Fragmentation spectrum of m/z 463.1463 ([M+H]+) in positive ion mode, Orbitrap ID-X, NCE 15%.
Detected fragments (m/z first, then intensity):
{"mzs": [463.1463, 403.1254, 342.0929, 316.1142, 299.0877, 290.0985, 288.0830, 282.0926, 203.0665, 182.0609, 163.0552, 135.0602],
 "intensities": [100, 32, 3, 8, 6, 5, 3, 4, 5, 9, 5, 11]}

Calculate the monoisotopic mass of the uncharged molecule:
462.1391
Assign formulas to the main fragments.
403.1254 C24H17F2N2O2+, 316.1142 C18H16F2NO2+, 299.0877 C18H13F2O2+, 290.0985 C16H14F2NO2+, 203.0665 C13H9F2+
Any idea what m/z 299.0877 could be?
C18H13F2O2+
State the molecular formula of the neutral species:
C26H20F2N2O4
Groups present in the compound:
ester, imide, methoxy, secondary amine, benzene ring, pyrrolidine, aryl fluoride
What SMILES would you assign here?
COC(=O)C1NC(c2ccc(F)cc2)(c2ccc(F)cc2)C2C(=O)N(c3ccccc3)C(=O)C12
